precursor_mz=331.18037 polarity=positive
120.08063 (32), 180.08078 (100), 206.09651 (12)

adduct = [M+H]+
formula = C22H22N2O
smiles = Cc1ccc(NCC(O)Cn2c3ccccc3c3ccccc32)cc1
instrument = Orbitrap ID-X
collision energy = NCE 60%
